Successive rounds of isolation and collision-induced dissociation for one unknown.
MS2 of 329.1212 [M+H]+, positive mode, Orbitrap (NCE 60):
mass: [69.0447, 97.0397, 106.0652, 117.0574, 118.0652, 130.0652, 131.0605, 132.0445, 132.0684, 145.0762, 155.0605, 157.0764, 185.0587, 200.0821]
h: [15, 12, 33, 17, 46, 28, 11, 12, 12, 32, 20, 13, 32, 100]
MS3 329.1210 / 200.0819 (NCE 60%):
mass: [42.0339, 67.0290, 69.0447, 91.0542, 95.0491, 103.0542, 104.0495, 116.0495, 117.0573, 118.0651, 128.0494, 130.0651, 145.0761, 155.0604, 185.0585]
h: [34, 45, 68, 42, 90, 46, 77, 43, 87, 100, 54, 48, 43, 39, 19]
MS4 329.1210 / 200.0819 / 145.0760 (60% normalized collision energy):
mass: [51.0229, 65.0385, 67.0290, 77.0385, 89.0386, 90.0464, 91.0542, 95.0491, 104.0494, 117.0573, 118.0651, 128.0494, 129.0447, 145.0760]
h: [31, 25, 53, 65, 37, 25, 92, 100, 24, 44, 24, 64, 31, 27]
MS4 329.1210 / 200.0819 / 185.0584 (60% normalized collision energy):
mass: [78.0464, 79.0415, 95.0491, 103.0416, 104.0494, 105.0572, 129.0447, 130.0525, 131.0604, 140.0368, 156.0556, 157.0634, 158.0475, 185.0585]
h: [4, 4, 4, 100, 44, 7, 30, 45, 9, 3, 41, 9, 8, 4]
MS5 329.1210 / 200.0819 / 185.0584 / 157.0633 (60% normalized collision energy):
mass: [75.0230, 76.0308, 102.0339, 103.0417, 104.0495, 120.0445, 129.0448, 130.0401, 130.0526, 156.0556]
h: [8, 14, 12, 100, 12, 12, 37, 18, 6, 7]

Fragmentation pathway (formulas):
C17H15F2N4O+, minus C6H5F2N gives C11H10N3O+, minus C2HNO gives C9H9N2+
C17H15F2N4O+, minus C6H5F2N gives C11H10N3O+, minus CH3 gives C10H7N3O+, minus CO gives C9H7N3+
{"formula": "C17H14F2N4O", "smiles": "c1(F)ccc(NC(=O)Nc2cnn(C)c2-c2ccccc2)c(F)c1"}
